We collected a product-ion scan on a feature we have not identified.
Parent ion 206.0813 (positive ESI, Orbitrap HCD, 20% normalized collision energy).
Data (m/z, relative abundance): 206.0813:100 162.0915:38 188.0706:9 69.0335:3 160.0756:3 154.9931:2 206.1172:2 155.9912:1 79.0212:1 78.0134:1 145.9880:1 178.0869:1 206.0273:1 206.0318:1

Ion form [M+H]+; neutral M computed as 206.0813 - 1.0073 = 205.0740.
Only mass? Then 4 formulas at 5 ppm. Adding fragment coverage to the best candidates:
C11H11NO3 +0.6 ppm, 87%
C6H12ClN5O +4.8 ppm, 5%
C8H12FNO4 -4.9 ppm, 5%
Fragment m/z 162.0915 (C10H12NO+) is derivable from C11H11NO3 only; C6H12ClN5O lacks the atoms for it.
Fragment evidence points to C11H11NO3; deviation +0.6 ppm, 7 rings plus double bonds.
Here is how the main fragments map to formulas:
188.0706 C11H10NO2+, loss of water (H2O)
162.0915 C10H12NO+, loss of carbon dioxide (CO2)
Q: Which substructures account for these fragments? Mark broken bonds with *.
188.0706 *C(=O)c1ccc(N2CCCC2=O)cc1
162.0915 *c1ccc(N2CCCC2=O)cc1
Final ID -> O=C(O)c1ccc(N2CCCC2=O)cc1 | C11H11NO3
